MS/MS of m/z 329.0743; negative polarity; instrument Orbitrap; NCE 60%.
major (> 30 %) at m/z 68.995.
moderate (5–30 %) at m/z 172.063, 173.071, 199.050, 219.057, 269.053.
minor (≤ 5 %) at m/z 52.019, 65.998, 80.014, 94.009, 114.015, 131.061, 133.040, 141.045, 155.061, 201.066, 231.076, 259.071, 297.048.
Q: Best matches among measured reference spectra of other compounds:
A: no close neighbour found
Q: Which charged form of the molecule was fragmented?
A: [M-H]-
Q: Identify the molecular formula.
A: C14H13F3N2O4
Q: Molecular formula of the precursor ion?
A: C14H12F3N2O4-
Q: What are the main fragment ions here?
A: 269.053 C12H8F3N2O2-, 199.050 C11H7N2O2-, 173.071 C10H9N2O-, 172.063 C10H8N2O-, 68.995 CF3-
Q: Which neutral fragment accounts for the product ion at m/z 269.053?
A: C2H4O2
Q: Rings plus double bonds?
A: 8
Q: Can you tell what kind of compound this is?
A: Azoles / Pyrazoles
Q: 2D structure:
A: c1(=O)c(C(O)(C(=O)OC)C(F)(F)F)c(C)[nH]n1-c1ccccc1
